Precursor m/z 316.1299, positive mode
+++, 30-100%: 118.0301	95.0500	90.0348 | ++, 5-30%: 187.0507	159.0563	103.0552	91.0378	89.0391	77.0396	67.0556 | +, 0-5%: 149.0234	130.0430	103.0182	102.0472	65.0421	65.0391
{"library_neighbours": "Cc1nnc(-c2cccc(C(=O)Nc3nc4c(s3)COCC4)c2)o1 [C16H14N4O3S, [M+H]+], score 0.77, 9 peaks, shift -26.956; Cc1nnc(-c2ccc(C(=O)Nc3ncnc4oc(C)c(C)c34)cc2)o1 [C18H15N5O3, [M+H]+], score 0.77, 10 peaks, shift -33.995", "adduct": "[M+H]+", "formula": "C16H17N3O4", "fragments": "118.0301 C7H4NO+, 95.0500 C6H7O+, 90.0348 C6H4N+", "diagnostic_ions": "77.0396 = phenyl", "smiles": "Cc1nnc(-c2ccc(C(=O)NC3CCCC3C(=O)O)cc2)o1", "instrument": "Bruker timsTOF Pro 2", "collision_energy": "60 eV", "ccs": "247.7"}
